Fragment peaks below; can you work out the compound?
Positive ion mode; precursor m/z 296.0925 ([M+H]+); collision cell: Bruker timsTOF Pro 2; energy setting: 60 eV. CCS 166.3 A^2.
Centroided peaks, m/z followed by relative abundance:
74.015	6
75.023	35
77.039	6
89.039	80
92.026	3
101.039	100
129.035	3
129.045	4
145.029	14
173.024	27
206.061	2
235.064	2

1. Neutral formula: C17H13NO4
2. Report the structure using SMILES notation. c12ccccc1cc(C(=O)Nc1cccc(OC)c1)c(=O)o2
